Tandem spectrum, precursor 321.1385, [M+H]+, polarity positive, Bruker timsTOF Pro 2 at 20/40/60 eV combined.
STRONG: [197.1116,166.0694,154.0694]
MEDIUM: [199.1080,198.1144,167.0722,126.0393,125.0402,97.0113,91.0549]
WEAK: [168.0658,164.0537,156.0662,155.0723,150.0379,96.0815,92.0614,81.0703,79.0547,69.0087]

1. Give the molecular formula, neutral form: C15H20N4O2S
2. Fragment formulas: 197.1116 C10H17N2S+; 166.0694 C9H12NS+; 154.0694 C8H12NS+
3. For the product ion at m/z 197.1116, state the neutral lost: C5H4N2O2
4. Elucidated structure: n1c(C)sc2c1C(CN(C)C(=O)Nc1nocc1C)CCC2
5. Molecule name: 3-methyl-1-(4-methyl-1,2-oxazol-3-yl)-3-[(2-methyl-4,5,6,7-tetrahydro-1,3-benzothiazol-4-yl)methyl]urea
